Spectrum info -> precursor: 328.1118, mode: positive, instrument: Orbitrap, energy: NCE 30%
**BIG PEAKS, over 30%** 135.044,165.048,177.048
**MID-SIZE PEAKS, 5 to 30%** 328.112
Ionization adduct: [M+H]+. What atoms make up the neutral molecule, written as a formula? C17H17N3O2S. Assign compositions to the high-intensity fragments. 177.048 C9H9N2S+, 165.048 C8H9N2S+, 135.044 C8H7O2+. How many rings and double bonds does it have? 11. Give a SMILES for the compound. COc1ccccc1C(=O)NCc1cc(-c2cccs2)nn1C.
